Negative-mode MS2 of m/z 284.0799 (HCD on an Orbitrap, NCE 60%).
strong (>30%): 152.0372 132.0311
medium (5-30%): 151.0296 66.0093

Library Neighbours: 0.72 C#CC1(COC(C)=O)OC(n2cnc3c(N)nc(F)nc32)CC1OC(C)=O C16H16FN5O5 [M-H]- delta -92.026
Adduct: [M-H]-
Formula: C10H12FN5O4
Precursor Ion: C10H11FN5O4-
Fragments: 152.0372 C5H3FN5-; 132.0311 C5H2N5-
Neutral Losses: C5H8O4 (an anhydropentose) to 152.0372
Class: Nucleosides, nucleotides, and analogues > Purine nucleosides
Smiles: Nc1nc(F)nc2c1ncn2C1OC(CO)C(O)C1O
Name: Fludarabine
